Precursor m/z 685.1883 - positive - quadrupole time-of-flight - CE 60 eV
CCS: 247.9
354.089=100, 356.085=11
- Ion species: [2M+Na]+
- Write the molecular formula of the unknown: C16H17N3O3S
